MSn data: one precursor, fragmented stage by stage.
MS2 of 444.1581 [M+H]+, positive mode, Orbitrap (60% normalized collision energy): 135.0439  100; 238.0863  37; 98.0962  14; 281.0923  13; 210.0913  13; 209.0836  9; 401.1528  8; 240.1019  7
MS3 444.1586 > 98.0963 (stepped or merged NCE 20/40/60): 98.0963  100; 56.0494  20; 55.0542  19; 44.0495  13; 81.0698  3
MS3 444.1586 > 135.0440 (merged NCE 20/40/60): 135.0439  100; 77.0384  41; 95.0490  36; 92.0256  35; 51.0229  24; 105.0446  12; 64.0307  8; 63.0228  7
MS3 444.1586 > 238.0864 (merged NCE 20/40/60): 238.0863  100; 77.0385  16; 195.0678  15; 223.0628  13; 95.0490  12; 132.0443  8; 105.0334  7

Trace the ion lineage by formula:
C22H26N3O5S+ -(C16H14N2O5S)-> C6H12N+
formula: C22H25N3O5S
smiles: N1(S(=O)(=O)c2cc(-c3nnc(-c4ccccc4OC)o3)ccc2OC)CCCCCC1
name: 1-{2-METHOXY-5-[5-(2-METHOXYPHENYL)-1,3,4-OXADIAZOL-2-YL]BENZENESULFONYL}AZEPANE
